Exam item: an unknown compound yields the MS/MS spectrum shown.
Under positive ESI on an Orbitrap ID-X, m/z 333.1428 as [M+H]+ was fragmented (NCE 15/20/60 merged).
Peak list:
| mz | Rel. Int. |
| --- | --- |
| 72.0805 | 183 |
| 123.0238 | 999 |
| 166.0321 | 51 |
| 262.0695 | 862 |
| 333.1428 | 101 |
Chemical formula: C18H21FN2OS
Which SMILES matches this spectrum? Cc1sc(NC(=O)c2ccccc2F)c(CN2CCCC2)c1C
